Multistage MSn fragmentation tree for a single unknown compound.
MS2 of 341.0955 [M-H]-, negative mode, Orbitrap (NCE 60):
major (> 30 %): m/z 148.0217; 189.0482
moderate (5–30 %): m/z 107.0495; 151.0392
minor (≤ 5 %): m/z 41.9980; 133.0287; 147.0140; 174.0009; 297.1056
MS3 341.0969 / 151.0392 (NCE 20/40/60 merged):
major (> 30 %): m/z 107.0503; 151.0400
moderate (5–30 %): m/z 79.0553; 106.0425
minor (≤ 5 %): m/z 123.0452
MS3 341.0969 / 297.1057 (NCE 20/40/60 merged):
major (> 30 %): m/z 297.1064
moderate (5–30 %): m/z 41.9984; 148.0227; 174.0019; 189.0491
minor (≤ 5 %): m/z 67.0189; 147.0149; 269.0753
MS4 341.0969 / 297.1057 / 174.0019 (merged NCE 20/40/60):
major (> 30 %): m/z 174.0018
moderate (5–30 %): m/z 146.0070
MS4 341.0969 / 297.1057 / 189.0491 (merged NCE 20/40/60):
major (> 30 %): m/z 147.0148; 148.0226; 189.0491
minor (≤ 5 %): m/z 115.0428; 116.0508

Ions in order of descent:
C18H17N2O3S-, minus C10H10N2S gives C8H7O3-
C18H17N2O3S-, minus CO2 gives C17H17N2OS-, minus C7H8O gives C10H9N2S-
FORMULA	C18H18N2O3S
SMILES	Cc1nc(-c2ccc(NC(=O)C3CC=CCC3C(=O)O)cc2)cs1
